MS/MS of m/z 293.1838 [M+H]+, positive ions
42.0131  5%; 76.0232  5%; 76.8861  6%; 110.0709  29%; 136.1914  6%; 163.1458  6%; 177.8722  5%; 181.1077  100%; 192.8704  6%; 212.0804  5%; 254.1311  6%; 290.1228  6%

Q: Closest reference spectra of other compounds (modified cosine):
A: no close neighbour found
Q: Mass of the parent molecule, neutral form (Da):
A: 292.1760
Q: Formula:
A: C12H20N8O
Q: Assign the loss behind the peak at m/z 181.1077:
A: C4H8N4
Q: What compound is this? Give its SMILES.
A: CCCn1nnnc1CN1CCOC(c2nc(C)n[nH]2)C1
Q: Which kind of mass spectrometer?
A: Bruker timsTOF Pro 2
Q: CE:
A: 20/40/60 eV combined
Q: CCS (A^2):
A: 243.4
